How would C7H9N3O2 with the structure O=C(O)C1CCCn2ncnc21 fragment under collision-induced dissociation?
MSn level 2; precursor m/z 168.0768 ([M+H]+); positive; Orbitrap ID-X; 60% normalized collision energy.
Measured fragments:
strong (>30%): 68.0491 122.0709
medium (5-30%): 41.0384 42.0337 55.0288
weak (<5%): 69.0444 95.0600 96.0440 120.0553
